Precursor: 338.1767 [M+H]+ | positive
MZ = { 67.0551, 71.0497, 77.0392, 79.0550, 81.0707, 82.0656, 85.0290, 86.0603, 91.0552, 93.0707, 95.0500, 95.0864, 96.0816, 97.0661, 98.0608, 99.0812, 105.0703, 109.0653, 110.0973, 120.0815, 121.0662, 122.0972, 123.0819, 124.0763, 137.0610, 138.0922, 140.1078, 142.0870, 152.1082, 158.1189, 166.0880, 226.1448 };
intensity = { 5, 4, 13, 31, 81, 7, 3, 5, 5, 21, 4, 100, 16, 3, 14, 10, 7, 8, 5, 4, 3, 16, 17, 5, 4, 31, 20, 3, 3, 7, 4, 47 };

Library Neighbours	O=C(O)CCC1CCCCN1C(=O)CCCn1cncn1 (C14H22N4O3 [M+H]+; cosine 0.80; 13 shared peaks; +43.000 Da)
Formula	C18H24FNO4
Fragments	140.1078 C8H14NO+; 109.0653 C7H9O+; 105.0703 C8H9+; 99.0812 C6H11O+; 98.0608 C5H8NO+; 96.0816 C6H10N+; 95.0864 C7H11+; 81.0707 C6H9+
Smiles	O=C(O)CCC1CCN(C(=O)CCCOc2ccc(F)cc2)CC1
Instrument	Bruker timsTOF Pro 2
Collision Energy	60 eV
Ccs	187.0
